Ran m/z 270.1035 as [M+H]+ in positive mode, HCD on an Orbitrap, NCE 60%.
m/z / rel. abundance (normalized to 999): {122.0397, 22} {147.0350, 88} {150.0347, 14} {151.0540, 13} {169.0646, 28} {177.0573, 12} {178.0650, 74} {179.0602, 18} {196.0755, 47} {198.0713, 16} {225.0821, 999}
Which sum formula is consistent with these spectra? C15H12FN3O
Inferred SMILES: c12c(F)cccc1C(c1ccccc1)=NC(N)C(=O)N2
